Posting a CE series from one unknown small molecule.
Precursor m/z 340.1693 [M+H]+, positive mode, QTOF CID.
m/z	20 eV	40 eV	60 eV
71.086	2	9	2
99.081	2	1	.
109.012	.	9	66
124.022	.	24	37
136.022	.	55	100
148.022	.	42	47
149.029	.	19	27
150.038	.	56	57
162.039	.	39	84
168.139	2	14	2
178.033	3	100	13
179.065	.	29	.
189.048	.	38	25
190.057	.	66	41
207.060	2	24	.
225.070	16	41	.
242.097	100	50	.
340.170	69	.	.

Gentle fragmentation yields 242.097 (C10H16N3O2S+) as the main ion, while stronger fragmentation makes 136.022 (C7H6NS+) the main ion.
Fragments	242.097 C10H16N3O2S+; 225.070 C10H13N2O2S+; 207.060 C10H11N2OS+; 190.057 C10H10N2S+; 189.048 C10H9N2S+; 179.065 C9H11N2S+; 178.033 C9H8NOS+; 168.139 C10H18NO+
Formula	C16H25N3O3S
Smiles	CCC(CC)C(=O)N1CCN(c2ccccc2S(N)(=O)=O)CC1
